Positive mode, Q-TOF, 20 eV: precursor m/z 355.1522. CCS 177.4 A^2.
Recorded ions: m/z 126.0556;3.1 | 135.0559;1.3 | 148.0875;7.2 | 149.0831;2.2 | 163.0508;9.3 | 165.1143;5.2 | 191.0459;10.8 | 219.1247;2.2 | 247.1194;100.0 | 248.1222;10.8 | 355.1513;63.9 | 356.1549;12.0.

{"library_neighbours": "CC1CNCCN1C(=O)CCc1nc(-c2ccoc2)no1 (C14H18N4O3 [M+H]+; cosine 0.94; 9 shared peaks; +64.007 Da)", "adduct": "[M+H]+", "neutral_mass": "354.1440", "formula": "C17H18N6O3", "precursor_ion": "C17H19N6O3+", "fragments": "247.1194 C12H15N4O2+, 191.0459 C9H7N2O3+, 165.1143 C8H13N4+, 163.0508 C8H7N2O2+, 148.0875 C8H10N3+", "smiles": "c1(-c2noc(CCC(=O)N3CCN(c4cnccn4)CC3)n2)ccoc1"}
